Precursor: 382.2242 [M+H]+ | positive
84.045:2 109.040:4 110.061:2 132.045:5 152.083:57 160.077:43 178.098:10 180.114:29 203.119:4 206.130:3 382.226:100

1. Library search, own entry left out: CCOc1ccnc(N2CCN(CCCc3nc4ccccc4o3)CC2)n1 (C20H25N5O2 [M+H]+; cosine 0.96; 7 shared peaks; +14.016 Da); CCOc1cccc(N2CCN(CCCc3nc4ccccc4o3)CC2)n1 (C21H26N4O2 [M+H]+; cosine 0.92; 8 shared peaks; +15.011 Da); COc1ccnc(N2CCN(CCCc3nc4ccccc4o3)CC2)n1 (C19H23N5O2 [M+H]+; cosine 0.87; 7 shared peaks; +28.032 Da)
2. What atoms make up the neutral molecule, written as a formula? C21H27N5O2
3. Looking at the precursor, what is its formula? C21H28N5O2+
4. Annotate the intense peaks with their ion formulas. 180.114 C9H14N3O+, 178.098 C9H12N3O+, 160.077 C10H10NO+, 152.083 C7H10N3O+, 132.045 C8H6NO+
5. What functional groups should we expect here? tertiary amine; benzene ring; piperazine; pyrimidine
6. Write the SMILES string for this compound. CCOc1cc(C)nc(N2CCN(CCCc3nc4ccccc4o3)CC2)n1
7. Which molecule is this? 2-{3-[4-(4-ethoxy-6-methylpyrimidin-2-yl)piperazin-1-yl]propyl}-1,3-benzoxazole
8. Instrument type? Bruker timsTOF Pro 2
9. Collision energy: stepped 20/40/60 eV
10. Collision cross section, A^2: 199.6
